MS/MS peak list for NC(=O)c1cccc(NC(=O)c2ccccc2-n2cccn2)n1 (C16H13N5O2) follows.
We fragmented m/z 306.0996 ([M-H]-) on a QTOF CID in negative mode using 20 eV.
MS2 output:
93.0465 : 43 <C5H5N2-> / 116.0511 : 22 / 136.0519 : 78 <C6H6N3O-> / 162.0311 : 12 <C7H4N3O2-> / 195.0567 : 2 <C12H7N2O-> / 263.0937 : 72 <C15H11N4O-> / 306.1003 : 100 <C16H12N5O2->
